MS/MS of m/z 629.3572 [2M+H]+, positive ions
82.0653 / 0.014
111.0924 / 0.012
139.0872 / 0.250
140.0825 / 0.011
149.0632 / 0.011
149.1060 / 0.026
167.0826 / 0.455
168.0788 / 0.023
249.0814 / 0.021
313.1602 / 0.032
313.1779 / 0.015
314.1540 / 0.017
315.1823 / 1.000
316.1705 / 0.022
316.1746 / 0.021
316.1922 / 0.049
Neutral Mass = 314.1743
Formula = C17H22N4O2
Fragments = 315.1823 C17H23N4O2+; 167.0826 C8H11N2O2+; 139.0872 C7H11N2O+
Smiles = C1(=O)N(CC(=O)N2CCCC2c2cccnc2)CCN1C1CC1
Instrument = Bruker timsTOF Pro 2
Collision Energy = 40 eV
Ccs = 236.5
